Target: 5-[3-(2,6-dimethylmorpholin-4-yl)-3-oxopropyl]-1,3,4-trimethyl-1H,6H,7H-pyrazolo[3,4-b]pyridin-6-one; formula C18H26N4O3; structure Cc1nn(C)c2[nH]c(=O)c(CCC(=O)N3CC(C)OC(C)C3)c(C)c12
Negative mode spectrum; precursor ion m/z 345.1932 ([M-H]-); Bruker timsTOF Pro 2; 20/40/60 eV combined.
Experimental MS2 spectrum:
BIG PEAKS (> 30 %): [230.094 [C12H12N3O2-] 345.194 [C18H25N4O3-]]
MID-SIZE PEAKS (5–30 %): [188.083 [C10H10N3O-] 202.099 [C11H12N3O-] 215.070 228.078 [C12H10N3O2-]]
SMALL PEAKS (≤ 5 %): [174.068 [C9H8N3O-] 186.067 [C10H8N3O-] 187.075 200.046]
Ion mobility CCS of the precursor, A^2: 180.9
